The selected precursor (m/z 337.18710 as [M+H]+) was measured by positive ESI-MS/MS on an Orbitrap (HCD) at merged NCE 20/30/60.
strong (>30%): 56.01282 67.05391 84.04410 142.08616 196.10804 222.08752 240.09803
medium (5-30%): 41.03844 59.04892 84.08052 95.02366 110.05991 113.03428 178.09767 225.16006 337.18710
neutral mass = 336.1798
formula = C16H24N4O4
fragments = 222.08752 C10H12N3O3+; 196.10804 C9H14N3O2+; 142.08616 C7H12NO2+; 67.05391 C5H7+; 56.01282 C2H2NO+
diagnostic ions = 84.08052 = tetrahydropyridinium (piperidine type)
smiles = CC1CN(C(=O)N2CCC(n3ccc(C(=O)O)n3)CC2)CC(C)O1
